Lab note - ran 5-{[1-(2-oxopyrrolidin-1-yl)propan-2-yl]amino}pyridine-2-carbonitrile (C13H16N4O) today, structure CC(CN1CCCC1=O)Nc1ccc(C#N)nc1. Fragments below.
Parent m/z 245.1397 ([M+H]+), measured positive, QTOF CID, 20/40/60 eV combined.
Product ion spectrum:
[69.0338, 8%]
[98.0968, 7%]
[126.0919, 100%]
[245.1401, 15%]
Collision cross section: 159.9
